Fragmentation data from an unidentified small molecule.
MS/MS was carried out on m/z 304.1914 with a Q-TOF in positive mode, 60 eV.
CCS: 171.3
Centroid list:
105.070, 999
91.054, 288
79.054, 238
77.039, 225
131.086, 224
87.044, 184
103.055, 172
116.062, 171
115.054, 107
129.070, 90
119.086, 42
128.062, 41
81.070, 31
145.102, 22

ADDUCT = [M+H]+
FORMULA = C18H25NO3
GROUPS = amide, benzene ring
SMILES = Cc1cccc(C2CCCCCN2C(=O)C2COCCO2)c1
